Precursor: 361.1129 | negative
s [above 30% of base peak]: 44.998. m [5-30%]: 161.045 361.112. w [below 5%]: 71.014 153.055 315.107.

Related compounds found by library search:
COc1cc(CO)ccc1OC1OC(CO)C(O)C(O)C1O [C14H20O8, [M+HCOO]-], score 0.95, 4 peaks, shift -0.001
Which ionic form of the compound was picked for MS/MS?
[M+HCOO]-
What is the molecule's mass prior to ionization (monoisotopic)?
316.1158
What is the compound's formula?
C14H20O8
What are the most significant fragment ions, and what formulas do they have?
161.045 C6H9O5-, 44.998 CHO2-
How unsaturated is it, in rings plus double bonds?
5
State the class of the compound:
Carbohydrates and carbohydrate conjugates
What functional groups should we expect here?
alcohol; methoxy; glycoside; benzene ring
Can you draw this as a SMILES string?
COc1ccc(OC2OC(CO)C(O)C(O)C2O)cc1OC
Proposed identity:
3,4-Dimethoxyphenyl beta-D-glucoside
Typical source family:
Pinaceae
Instrument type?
Orbitrap ID-X
Which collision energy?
15% (normalized)
